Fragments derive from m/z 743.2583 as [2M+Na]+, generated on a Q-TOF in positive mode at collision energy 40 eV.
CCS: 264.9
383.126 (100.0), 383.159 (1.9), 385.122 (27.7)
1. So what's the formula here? C18H21ClN4O2
